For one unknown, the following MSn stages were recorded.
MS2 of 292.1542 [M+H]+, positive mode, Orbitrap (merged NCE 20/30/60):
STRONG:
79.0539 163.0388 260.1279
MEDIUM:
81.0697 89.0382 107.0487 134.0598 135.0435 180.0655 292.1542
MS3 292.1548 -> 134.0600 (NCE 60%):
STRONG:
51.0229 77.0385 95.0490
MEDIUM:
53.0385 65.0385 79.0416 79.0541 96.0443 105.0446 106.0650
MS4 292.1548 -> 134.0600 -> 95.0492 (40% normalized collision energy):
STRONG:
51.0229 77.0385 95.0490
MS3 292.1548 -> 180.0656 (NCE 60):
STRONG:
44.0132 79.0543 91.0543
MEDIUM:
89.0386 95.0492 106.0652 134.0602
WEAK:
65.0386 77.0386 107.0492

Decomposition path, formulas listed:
C16H22NO4+ -(C8H14O3)-> C8H8NO+ -(C2HN)-> C6H7O+
C16H22NO4+ -(C7H12O)-> C9H10NO3+
{"formula": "C16H21NO4", "smiles": "O(C)C1CCCCC1NC(=O)c1cccc(CC(=O)O)c1"}
